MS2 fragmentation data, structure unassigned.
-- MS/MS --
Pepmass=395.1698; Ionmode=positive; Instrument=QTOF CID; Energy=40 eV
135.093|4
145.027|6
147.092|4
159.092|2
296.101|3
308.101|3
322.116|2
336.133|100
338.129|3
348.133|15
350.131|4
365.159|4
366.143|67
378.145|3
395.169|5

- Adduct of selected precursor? [M+H]+
- Formula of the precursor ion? C19H22F3N4O2+
- Which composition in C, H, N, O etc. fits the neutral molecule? C19H21F3N4O2
- In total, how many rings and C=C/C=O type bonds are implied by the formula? 10
- Functional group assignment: amide, secondary amine, benzene ring, imidazole, aryl fluoride
- Candidate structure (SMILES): O=C(Cn1cnc2c1CCNC21CCOCC1)NCc1c(F)cc(F)cc1F
